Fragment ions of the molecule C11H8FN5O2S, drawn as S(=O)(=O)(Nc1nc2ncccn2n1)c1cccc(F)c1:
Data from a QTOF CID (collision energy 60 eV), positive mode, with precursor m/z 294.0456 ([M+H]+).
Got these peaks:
major, over 30%: 135.055
moderate, 5 to 30%: 95.048 80.038 83.030 107.048 95.030 [C6H4F+] 187.055
minor, up to 5%: 75.023 [C6H3+] 94.041 79.030 106.041 160.043
